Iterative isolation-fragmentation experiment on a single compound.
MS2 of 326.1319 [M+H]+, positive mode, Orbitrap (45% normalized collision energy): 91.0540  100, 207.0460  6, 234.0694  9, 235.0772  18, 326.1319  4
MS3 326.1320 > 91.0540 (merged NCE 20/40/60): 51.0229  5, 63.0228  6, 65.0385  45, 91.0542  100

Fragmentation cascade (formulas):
C18H20N3OS+ -(C11H13N3OS)-> C7H7+
Question: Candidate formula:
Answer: C18H19N3OS
Question: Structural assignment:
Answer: Cn1c(NCc2ccccc2)nc2sc3c(c2c1=O)CCCC3
